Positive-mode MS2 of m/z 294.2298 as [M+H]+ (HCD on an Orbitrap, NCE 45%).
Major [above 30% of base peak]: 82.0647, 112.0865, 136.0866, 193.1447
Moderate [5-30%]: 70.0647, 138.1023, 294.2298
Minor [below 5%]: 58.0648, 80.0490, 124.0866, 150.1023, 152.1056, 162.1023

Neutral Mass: 293.2216
Precursor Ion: C15H28N5O+
Fragments: 193.1447 C10H17N4+, 112.0865 C5H10N3+, 82.0647 C5H8N+
Formula: C15H27N5O
Rdbe: 5
Groups: amide, tertiary amine, aniline nitrogen, piperazine, imidazole
Smiles: CCN(CC)C(=O)CN1CCN(c2nccn2CC)CC1
